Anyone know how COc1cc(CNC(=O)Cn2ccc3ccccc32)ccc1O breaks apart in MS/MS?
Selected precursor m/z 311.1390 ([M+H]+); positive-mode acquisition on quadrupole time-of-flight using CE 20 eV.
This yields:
strong (>30%): 137.0605 [C8H9O2+]
medium (5-30%): 175.0869 [C10H11N2O+] 187.0878 [C11H11N2O+]
weak (<5%): 83.0607 130.0656 [C9H8N+] 199.0431
